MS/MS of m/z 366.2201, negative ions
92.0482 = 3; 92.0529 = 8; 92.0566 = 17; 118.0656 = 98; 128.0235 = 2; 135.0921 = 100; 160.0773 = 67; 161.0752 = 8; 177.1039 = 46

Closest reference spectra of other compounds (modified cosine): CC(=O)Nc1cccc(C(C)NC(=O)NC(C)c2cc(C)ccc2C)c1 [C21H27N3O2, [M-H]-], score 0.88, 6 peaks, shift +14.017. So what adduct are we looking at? [M-H]-. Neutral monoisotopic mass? 367.2260. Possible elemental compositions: C22H29N3O2 (+3.8 ppm), C17H27F2N7 (-6.1 ppm), C14H28F3N7O (-9.2 ppm), C16H34ClN3O4 (+9.8 ppm); 31 CHNOPSFCl formulas within 10 ppm. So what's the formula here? C22H29N3O2. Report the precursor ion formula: C22H28N3O2-. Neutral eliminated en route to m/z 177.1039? C12H15NO. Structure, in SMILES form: CC(=O)Nc1cccc(C(C)NC(=O)NC(C)c2ccc(C(C)C)cc2)c1. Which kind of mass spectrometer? Bruker timsTOF Pro 2. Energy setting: 60 eV. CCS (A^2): 194.1.
